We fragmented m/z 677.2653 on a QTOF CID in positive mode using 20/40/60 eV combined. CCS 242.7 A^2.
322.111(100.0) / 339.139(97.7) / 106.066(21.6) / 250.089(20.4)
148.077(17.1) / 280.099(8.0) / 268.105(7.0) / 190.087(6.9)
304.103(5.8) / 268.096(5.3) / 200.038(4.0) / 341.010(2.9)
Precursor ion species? [2M+H]+. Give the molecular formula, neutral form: C16H22N2O4S. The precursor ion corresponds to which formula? C32H45N4O8S2+. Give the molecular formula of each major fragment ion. 322.111 C16H20NO4S+, 250.089 C13H16NO2S+, 106.066 C7H8N+. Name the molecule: 3-[2-(cyclopentanesulfonyl)-N-phenylacetamido]propanamide. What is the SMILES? NC(=O)CCN(C(=O)CS(=O)(=O)C1CCCC1)c1ccccc1.
